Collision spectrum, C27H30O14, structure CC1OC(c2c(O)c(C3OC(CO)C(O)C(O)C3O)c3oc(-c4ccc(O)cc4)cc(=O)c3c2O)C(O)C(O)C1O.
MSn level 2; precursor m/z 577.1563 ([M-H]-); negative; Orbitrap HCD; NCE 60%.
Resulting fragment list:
big peaks (30-100%)	296.069 [C17H12O5-] 297.077 [C17H13O5-] 325.072 [C18H13O6-] 353.067 [C19H13O7-] 365.066 [C20H13O7-] 383.077 [C20H15O8-]
mid-size peaks (5-30%)	283.061 [C16H11O5-] 295.061 [C17H11O5-] 307.061 [C18H11O5-] 309.077 [C18H13O5-] 311.056 [C17H11O6-] 323.056 [C18H11O6-] 324.064 [C18H12O6-] 335.055 [C19H11O6-] 337.072 [C19H13O6-] 355.082 [C19H15O7-]
